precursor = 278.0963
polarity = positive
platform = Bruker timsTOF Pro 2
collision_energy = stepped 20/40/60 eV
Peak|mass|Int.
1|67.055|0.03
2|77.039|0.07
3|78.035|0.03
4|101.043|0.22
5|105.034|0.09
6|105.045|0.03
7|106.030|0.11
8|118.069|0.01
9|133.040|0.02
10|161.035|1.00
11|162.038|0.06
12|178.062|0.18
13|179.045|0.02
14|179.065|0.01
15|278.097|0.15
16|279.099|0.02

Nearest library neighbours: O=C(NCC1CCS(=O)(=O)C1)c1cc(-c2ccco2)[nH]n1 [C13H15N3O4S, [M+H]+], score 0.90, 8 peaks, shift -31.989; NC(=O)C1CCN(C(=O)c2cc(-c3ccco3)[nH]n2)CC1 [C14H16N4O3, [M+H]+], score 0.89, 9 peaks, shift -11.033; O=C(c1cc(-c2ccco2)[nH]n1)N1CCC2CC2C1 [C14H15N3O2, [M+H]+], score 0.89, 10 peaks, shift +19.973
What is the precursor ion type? [M+H]+
Formula: C13H15N3O2S
What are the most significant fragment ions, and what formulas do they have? 178.062 C8H8N3O2+, 161.035 C8H5N2O2+, 101.043 C5H9S+
Best-matching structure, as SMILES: O=C(NC1CCSCC1)c1cc(-c2ccco2)[nH]n1
